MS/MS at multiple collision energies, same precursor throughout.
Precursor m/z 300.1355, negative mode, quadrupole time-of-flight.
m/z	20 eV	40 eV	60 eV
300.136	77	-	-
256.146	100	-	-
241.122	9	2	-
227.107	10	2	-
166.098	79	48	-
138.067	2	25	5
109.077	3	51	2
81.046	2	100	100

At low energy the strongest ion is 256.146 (C15H18N3O-), but at high energy 81.046 (C4H5N2-) outgrows it.
Question: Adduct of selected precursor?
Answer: [M-H]-
Question: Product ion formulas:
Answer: 256.146 C15H18N3O-, 166.098 C8H12N3O-, 138.067 C6H8N3O-, 109.077 C6H9N2-, 81.046 C4H5N2-
Question: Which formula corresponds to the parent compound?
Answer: C16H19N3O3
Question: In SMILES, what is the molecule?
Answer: CCn1nc(C)cc1C(=O)N(C)Cc1ccc(C(=O)O)cc1
Question: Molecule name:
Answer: 4-{[1-(1-ethyl-3-methyl-1H-pyrazol-5-yl)-N-methylformamido]methyl}benzoic acid
